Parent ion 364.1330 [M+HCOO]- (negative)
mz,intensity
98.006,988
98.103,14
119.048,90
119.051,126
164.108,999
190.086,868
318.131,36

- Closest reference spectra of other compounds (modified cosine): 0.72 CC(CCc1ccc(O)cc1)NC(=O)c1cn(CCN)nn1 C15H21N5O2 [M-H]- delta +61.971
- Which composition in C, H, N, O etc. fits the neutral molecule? C16H21N3O2S
- Candidate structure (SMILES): Cc1csc(CNC(=O)NC(C)CCc2ccc(O)cc2)n1
- MS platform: Bruker timsTOF Pro 2
- Energy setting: 40 eV
- Collision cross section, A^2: 252.2
